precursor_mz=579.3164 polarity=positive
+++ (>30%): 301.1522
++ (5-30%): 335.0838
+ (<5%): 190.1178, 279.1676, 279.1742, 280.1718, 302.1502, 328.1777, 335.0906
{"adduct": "[2M+Na]+", "formula": "C15H22N2O3", "fragments": "301.1522 C15H22N2NaO3+", "rdbe": "6", "instrument": "Bruker timsTOF Pro 2", "collision_energy": "40 eV", "ccs": "251.6"}
